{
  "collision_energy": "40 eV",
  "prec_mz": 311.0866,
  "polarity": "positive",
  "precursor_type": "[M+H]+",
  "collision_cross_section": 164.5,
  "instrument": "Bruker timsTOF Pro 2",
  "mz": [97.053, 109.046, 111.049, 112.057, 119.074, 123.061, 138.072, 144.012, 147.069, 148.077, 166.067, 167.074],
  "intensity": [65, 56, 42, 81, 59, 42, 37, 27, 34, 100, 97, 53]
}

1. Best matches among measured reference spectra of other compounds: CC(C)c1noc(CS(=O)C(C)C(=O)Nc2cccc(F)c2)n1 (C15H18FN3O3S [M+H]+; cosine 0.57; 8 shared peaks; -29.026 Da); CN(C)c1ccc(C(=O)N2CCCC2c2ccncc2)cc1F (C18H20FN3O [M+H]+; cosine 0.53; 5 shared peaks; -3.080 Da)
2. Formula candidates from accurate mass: C15H19O3PS (+0.2 ppm), C14H15FN2O3S (+1.9 ppm), C12H17F3N2S2 (+2.6 ppm), C12H17F2O5P (+3.7 ppm), C8H16Cl2N8O (-10.0 ppm); 65 CHNOPSFCl formulas within 10 ppm
3. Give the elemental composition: C14H15FN2O3S
4. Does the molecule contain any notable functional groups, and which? amide; benzene ring; aryl fluoride
5. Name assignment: N-(2-fluorophenyl)-2-[(5-methyl-1,2-oxazol-3-yl)methanesulfinyl]propanamide
6. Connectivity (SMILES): Cc1cc(CS(=O)C(C)C(=O)Nc2ccccc2F)no1
